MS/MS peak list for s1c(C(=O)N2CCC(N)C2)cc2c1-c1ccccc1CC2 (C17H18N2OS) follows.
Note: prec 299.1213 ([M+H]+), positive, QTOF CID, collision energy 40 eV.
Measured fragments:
141.071:16 152.063:9 184.035:4 185.042:16 213.038:100
CCS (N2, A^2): 171.5
